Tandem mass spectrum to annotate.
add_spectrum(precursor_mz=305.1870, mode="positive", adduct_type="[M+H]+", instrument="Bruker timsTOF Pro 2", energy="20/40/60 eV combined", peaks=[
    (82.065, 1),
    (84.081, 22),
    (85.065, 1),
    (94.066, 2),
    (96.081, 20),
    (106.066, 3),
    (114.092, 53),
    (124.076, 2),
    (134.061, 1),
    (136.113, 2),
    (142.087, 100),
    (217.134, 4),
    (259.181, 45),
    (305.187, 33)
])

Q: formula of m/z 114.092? C6H12NO+. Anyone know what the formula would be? C17H24N2O3. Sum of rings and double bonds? 7. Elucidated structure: CC(C)N(C(=O)CN1CCCC1(C)C(=O)O)c1ccccc1. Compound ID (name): 2-methyl-1-{[phenyl(propan-2-yl)carbamoyl]methyl}pyrrolidine-2-carboxylic acid.
